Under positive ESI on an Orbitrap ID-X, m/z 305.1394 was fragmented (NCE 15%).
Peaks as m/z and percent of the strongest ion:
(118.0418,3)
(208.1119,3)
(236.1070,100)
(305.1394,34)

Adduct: [M+H]+
Neutral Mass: 304.1324
Formula: C18H16N4O
Rdbe: 13
Groups: amide, benzene ring
Smiles: C1Cc2ccccc2N1C(=O)c1ccc(Cn2cncn2)cc1
Name: 1-{4-[(1H-1,2,4-TRIAZOL-1-YL)METHYL]BENZOYL}-2,3-DIHYDRO-1H-INDOLE
